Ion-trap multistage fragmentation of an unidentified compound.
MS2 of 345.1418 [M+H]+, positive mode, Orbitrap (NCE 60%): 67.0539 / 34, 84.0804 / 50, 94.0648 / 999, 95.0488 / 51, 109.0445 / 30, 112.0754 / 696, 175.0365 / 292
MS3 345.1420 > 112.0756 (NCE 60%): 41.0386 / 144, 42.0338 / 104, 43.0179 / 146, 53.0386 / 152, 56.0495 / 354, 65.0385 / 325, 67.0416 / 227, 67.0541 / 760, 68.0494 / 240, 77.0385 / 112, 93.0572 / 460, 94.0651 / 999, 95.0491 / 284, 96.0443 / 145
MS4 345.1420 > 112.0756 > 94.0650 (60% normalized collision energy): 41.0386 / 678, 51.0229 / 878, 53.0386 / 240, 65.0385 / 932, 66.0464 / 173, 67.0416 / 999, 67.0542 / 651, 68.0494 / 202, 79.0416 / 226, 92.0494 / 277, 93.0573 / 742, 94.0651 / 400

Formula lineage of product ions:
C16H20F3N2O3+ -(C10H10F3NO2)-> C6H10NO+ -(H2O)-> C6H8N+
Question: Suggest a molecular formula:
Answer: C16H19F3N2O3
Question: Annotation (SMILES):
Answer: CN(Cc1ccc(OC(F)(F)F)cc1)C(=O)C1CC2OCCC2N1
Question: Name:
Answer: rac-(3aR,5R,6aR)-N-methyl-N-{[4-(trifluoromethoxy)phenyl]methyl}-hexahydro-2H-furo[3,2-b]pyrrole-5-carboxamide
